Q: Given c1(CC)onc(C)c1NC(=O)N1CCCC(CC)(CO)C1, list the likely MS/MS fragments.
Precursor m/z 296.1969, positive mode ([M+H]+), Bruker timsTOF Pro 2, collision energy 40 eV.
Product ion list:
# large (> 30 %)
126.128
# medium (5–30 %)
81.069	84.081	85.064	88.039	95.086	97.089	98.097	109.101	110.061	110.097	114.056	114.092	124.113	127.112	128.071	144.139	152.108	170.118	181.134
CCS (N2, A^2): 170.0
